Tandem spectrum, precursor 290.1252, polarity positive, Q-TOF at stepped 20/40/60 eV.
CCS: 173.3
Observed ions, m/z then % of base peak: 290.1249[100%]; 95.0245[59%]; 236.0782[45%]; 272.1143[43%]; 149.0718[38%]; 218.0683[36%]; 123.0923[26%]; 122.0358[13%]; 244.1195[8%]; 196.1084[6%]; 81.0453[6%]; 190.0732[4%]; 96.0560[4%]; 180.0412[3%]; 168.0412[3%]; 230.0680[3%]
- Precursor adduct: [M+H]+
- Molecular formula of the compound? C13H15N5O3
- Please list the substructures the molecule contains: carboxylic acid, amide, pyrazole
- SMILES: O=C(O)Cn1ccc(NC(=O)c2cnn(CC3CC3)c2)n1
